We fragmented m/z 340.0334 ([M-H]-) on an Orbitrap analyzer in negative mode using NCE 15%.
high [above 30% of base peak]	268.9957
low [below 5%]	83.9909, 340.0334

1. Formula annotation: C14H13ClFN3O2S
2. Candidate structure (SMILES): CCNC(=O)c1nc(C(=O)NCc2ccc(F)c(Cl)c2)cs1
